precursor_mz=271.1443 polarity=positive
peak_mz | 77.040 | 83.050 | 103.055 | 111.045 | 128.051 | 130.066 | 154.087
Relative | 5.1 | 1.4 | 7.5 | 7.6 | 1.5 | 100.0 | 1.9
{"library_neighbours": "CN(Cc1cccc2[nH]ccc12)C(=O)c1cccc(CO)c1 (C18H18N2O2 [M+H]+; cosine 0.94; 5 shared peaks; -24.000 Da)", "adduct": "[M+H]+", "formula": "C16H18N2O2", "rdbe": "9", "smiles": "CN(Cc1ccc2cc[nH]c2c1)C(=O)C1C2COCC21", "instrument": "Bruker timsTOF Pro 2", "collision_energy": "20/40/60 eV combined", "ccs": "165.1"}
